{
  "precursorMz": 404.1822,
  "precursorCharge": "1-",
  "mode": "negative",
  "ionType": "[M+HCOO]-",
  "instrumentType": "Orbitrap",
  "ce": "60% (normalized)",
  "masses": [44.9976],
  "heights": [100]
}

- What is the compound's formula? C19H25N3O4
- From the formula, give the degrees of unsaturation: 9
- Structure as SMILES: O=C(NCC1CC(=O)N(c2ccc3c(c2)OCO3)C1)NC1CCCCC1
